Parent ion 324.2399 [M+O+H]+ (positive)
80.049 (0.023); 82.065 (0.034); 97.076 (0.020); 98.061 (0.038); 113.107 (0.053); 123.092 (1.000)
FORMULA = C16H29N5O
SMILES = Cc1n[nH]c(C)c1C(C)C(=O)N1CCN(CCN(C)C)CC1
INSTRUMENT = Bruker timsTOF Pro 2
COLLISION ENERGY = 60 eV
CCS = 182.4
